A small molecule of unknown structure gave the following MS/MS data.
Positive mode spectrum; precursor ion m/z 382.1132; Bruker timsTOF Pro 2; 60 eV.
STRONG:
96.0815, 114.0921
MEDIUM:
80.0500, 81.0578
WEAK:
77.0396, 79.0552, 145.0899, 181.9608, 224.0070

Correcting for [M+H]+, the parent compound comes out at 382.1132 - 1.0073 = 381.1059 Da.
Allowing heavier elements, C17H24BrN3O2 fits at +1.9 ppm (RDBE 7).
Explained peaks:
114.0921 C6H12NO+, loss of C11H13BrN2O
96.0815 C6H10N+, loss of C11H15BrN2O2
81.0578 C5H7N+, loss of C12H18BrN2O2
80.0500 C5H6N+, loss of C12H19BrN2O2
Hence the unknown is CN1CC(O)CC1(C)C(=O)NC1CCN(c2ccccc2Br)C1, corresponding to C17H24BrN3O2.
Remember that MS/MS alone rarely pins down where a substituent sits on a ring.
